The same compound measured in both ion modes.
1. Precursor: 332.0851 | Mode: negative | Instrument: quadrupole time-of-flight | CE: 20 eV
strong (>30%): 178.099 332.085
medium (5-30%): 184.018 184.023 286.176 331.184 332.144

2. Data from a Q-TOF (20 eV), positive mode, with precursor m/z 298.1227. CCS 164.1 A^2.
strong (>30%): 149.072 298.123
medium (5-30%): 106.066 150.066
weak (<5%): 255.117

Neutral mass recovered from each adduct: 297.1157 from 332.0851 as [M+Cl]-, 297.1154 from 298.1227 as [M+H]+.
{"formula": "C13H19N3O3S", "fragments": "from the [M+Cl]- precursor, 178.099 C9H12N3O-", "smiles": "C(NC(=O)N(C)C1CCS(=O)(=O)C1)c1ccc(C)nc1"}
